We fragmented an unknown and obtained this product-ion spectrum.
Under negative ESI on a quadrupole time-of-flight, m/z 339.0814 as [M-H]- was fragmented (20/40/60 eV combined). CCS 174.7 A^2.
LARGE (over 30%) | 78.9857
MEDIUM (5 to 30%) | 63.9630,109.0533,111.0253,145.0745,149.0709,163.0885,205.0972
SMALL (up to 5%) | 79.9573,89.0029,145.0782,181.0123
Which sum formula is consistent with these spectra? C15H17FN2O4S. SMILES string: CS(=O)(=O)CC1(Cc2nc(COc3ccccc3F)no2)CC1.
